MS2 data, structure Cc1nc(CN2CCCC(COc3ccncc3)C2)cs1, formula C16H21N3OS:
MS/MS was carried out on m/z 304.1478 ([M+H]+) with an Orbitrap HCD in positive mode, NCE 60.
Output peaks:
mz_values: [112.022,70.995,209.111,155.064,130.032,44.979]
intensity_values: [999,263,103,74,67,22]
